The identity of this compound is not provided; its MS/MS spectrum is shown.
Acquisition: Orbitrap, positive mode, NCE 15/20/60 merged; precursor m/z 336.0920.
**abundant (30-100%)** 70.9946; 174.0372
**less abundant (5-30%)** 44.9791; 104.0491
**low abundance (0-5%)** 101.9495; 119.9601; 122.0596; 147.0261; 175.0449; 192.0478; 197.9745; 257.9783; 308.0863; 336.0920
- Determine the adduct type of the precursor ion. [M+H]+
- Monoisotopic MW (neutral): 335.0841
- Elemental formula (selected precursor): C17H14N5OS+
- The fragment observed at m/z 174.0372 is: C10H8NS+
- What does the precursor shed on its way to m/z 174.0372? C7H6N4O
- Identify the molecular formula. C17H13N5OS
- IHD? 14
- Structure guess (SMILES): c1ccc(-c2nc(COc3cccc(-n4cnnn4)c3)cs2)cc1
